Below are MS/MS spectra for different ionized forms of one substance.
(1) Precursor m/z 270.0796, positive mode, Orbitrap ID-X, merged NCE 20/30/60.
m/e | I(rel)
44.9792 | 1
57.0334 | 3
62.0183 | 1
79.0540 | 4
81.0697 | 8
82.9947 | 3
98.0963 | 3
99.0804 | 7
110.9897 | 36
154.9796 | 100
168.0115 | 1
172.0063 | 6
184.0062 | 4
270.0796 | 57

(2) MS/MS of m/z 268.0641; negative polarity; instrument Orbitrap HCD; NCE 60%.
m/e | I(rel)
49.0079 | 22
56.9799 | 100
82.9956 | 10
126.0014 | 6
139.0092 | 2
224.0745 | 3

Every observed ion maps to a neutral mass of 269.0723 from 270.0796 as [M+H]+; 269.0714 from 268.0641 as [M-H]-.
{"formula": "C12H15NO4S", "fragments": "from the [M-H]- precursor, 126.0014 C5H4NOS-, 82.9956 C4H3S-", "smiles": "O=C(O)c1ccc(C(=O)NCC2CCCOC2)s1"}
